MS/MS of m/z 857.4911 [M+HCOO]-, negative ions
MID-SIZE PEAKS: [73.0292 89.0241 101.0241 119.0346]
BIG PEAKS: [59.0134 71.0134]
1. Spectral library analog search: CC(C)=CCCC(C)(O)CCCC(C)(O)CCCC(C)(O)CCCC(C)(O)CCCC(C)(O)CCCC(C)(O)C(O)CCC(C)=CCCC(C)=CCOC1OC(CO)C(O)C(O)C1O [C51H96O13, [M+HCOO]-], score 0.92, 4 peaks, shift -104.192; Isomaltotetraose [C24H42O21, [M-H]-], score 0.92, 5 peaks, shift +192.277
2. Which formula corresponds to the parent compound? C43H72O14
3. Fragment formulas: 101.0241 C4H5O3-; 71.0134 C3H3O2-; 59.0134 C2H3O2-
4. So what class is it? Steroids and steroid derivatives / Steroidal glycosides
5. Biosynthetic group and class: Terpenoids; Triterpenoids; Cucurbitane triterpenoids
6. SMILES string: COC1C=C2C(CCC(OC3OC(CO)C(O)C(O)C3O)C2(C)C)C2(C)CCC3(C)C(C(C)C(O)C(C=C(C)C)OC4OC(CO)C(O)C(O)C4O)CCC3(C)C12
7. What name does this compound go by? Karaviloside V
8. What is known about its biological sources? Momordica charantia
9. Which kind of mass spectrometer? Orbitrap ID-X
10. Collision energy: merged NCE 15/20/60
